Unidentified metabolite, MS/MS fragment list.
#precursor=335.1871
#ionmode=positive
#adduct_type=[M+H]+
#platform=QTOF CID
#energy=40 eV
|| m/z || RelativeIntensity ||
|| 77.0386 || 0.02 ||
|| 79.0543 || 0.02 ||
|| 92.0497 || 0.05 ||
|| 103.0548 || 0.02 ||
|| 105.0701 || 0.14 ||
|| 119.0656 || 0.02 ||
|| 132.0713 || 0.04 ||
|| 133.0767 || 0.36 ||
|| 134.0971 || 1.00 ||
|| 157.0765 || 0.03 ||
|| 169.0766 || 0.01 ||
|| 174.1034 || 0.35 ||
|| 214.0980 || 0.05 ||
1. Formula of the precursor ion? C20H23N4O+
2. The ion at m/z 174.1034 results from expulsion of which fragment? C10H11NO
3. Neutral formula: C20H22N4O
4. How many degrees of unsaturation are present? 12
5. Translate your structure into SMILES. Cc1cccc(C)c1NCC(=O)Nc1ccccc1-n1nccc1C
